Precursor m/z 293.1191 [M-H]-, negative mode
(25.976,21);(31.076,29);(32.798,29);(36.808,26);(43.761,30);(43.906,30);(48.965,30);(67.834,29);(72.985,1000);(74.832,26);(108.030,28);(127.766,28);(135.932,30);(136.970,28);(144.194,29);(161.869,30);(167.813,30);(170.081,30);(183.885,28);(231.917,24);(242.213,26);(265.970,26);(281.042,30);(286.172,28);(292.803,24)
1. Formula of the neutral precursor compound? C12H18N6OS
2. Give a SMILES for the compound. CCc1nnc(NC(=O)Nc2c(C)nn(CC)c2C)s1
3. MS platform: Bruker timsTOF Pro 2
4. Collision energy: 60 eV
5. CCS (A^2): 274.8
